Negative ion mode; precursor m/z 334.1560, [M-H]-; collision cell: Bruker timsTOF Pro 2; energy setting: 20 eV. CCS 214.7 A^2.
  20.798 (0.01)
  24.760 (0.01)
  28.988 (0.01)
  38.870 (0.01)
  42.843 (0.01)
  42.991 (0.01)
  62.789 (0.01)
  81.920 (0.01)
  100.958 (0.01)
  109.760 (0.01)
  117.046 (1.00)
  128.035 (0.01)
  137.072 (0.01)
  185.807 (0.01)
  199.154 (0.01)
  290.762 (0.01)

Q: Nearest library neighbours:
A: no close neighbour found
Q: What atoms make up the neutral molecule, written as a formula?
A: C20H21N3O2
Q: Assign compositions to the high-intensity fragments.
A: 117.046 C7H5N2-
Q: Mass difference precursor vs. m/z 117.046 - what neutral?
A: C13H15NO2
Q: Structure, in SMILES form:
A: O=C(Nc1ccc(Cn2cnc3ccccc32)cc1)C1CCOCC1
